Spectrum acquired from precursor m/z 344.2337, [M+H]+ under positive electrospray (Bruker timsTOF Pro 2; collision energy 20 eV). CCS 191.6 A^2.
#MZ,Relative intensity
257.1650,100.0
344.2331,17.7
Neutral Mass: 343.2260
Candidate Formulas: C13H29N9S (-0.7 ppm), C20H29N3O2 (+1.3 ppm), C14H31F2N3O4 (-5.4 ppm), C15H27F2N7 (-9.3 ppm); 21 CHNOPSFCl formulas within 10 ppm
Formula: C20H29N3O2
Fragments: 257.1650 C16H21N2O+
Name: 4-(3-{4-[(morpholin-4-yl)methyl]piperidin-1-yl}propoxy)benzonitrile
Smiles: N#Cc1ccc(OCCCN2CCC(CN3CCOCC3)CC2)cc1
